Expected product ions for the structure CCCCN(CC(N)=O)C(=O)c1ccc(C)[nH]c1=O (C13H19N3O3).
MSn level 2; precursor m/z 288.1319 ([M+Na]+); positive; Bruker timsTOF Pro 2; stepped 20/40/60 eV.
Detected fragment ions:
288.132	100
158.022	73
153.101	7
121.065	33
77.038	4
